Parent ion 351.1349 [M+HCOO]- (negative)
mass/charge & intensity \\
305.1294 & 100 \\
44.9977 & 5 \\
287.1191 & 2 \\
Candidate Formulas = C19H18N2O2 (-0.4 ppm), C9H16F2N8O2 (+0.9 ppm), C11H20ClFN6O (-1.4 ppm), C12H18N8S (-2.7 ppm); 17 CHNOPSFCl formulas within 5 ppm
Formula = C19H18N2O2
Fragments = 305.1294 C19H17N2O2-
Neutral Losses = CH2O2 (formic acid from the adduct) to 305.1294
Groups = amide, alcohol, benzene ring, indole
Smiles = O=C(Cc1c[nH]c2ccccc12)NC1c2ccccc2CC1O
Instrument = Orbitrap ID-X
Collision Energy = NCE 20
